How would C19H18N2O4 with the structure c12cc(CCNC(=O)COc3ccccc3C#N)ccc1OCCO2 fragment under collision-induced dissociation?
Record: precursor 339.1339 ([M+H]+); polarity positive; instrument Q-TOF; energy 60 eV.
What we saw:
peakList:
  65.039: 70
  77.038: 72
  79.054: 55
  91.055: 1000
  105.070: 22
  107.050: 132
  115.054: 58
  117.070: 54
  119.050: 154
  120.057: 94
  125.016: 220
  127.013: 97
  135.044: 31
  137.060: 33
  163.076: 165
